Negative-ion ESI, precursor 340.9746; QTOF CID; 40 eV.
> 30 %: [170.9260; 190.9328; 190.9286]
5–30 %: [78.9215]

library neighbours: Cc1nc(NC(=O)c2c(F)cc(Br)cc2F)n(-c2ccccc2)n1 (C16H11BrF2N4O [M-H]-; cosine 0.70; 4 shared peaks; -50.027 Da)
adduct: [M-H]-
formula: C13H9BrF2N2O2
smiles: COc1ccncc1NC(=O)c1c(F)cc(Br)cc1F
